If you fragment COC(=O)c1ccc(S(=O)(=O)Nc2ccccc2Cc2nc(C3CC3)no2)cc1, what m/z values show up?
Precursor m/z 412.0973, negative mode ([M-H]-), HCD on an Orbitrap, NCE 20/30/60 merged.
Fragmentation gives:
199.005:999 151.039:954 121.028:548 412.095:304 136.015:124 41.998:99 120.021:34 92.026:32
